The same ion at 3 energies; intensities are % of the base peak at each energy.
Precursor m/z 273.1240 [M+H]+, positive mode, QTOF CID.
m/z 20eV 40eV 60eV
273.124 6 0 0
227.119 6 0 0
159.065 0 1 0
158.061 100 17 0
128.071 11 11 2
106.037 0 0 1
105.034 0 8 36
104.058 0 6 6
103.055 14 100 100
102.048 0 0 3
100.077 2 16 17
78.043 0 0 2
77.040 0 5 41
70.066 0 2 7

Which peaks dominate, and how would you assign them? 158.061 C10H8NO+, 128.071 C6H10NO2+, 100.077 C5H10NO+, 77.040 C6H5+. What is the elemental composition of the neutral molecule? C15H16N2O3. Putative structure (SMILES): O=C(O)C1CCCN1Cc1ncc(-c2ccccc2)o1.
